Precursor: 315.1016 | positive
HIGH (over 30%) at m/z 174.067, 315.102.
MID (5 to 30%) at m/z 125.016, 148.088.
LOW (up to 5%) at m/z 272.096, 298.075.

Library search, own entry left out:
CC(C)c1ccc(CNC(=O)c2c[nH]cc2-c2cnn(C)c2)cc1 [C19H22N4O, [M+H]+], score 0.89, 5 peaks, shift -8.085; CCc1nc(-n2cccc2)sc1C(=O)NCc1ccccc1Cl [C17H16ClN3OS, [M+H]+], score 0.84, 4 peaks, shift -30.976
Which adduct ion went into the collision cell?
[M+H]+
Determine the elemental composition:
C16H15ClN4O
Parent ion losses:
H3N (ammonia) to 298.075
Putative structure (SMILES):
Cn1cc(-c2c[nH]cc2C(=O)NCc2ccc(Cl)cc2)cn1
Instrument:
Bruker timsTOF Pro 2
Collision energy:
20 eV
Collision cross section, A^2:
178.7
